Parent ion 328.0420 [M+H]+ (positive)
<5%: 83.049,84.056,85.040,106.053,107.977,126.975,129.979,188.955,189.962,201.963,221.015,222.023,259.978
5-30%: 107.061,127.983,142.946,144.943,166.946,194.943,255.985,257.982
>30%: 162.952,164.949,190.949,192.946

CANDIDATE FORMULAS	C14H12Cl2FN3O (+1.8 ppm), C15H9F4NOS (+1.9 ppm), C7H9Cl2F2N9 (+6.5 ppm), C17H8ClF2N3 (-8.4 ppm), C10H12F2NO7P (+8.5 ppm); 90 CHNOPSFCl formulas within 10 ppm
FORMULA	C14H12Cl2FN3O
FRAGMENTS	255.985 C10H5Cl2FN3+, 162.952 C6H2Cl2F+, 127.983 C6H2ClF+
SMILES	O=C(Nc1nccn1CC1CC1)c1cc(F)c(Cl)cc1Cl
INSTRUMENT	Bruker timsTOF Pro 2
COLLISION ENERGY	60 eV
CCS	168.6
